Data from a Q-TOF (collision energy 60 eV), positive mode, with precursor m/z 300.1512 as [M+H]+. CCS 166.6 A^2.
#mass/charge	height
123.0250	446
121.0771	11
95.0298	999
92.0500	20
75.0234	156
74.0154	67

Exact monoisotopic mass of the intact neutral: 299.1434
Q: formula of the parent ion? C17H19FN3O+
For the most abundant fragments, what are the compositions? 123.0250 C7H4FO+; 95.0298 C6H4F+; 75.0234 C6H3+
The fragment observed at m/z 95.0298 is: C6H4F+
What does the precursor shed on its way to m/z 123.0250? C10H15N3
Which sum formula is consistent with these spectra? C17H18FN3O
What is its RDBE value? 10
Functional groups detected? amide; aniline nitrogen; benzene ring; pyridine; piperazine; aryl fluoride
What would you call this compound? 1-(4-fluorobenzoyl)-4-(6-methylpyridin-2-yl)piperazine
Top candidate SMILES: Cc1cccc(N2CCN(C(=O)c3ccc(F)cc3)CC2)n1
